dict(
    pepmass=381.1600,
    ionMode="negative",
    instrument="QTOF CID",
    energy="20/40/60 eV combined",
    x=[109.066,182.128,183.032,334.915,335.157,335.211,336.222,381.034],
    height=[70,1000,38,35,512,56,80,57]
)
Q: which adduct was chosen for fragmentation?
[M+HCOO]-
Neutral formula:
C16H24N4O2S
Predicted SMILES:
O=C(CN1CCN(C(=O)NCCc2ccsc2)CC1)NC1CC1
